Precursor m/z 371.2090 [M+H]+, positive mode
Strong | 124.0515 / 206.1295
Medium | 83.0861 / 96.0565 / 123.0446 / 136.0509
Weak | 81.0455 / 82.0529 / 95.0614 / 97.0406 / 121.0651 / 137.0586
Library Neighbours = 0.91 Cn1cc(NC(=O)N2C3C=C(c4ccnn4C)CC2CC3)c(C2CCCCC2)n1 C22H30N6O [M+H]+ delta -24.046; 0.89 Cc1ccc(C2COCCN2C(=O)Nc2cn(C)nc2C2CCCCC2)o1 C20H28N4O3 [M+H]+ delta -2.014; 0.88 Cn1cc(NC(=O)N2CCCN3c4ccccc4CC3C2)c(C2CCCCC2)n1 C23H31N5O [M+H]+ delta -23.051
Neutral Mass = 370.2005
Candidate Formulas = C10H27FN10O2S (-1.6 ppm), C20H26N4O3 (+3.3 ppm), C15H24F2N8O (-6.5 ppm), C17H32F2O4S (+7.5 ppm); 54 CHNOPSFCl formulas within 10 ppm
Formula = C20H26N4O3
Fragments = 206.1295 C11H16N3O+, 124.0515 C5H6N3O+, 83.0861 C6H11+
Smiles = Cn1cc(NC(=O)N2CCOc3cc(O)ccc3C2)c(C2CCCCC2)n1
Instrument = Bruker timsTOF Pro 2
Collision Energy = 60 eV
Ccs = 190.3
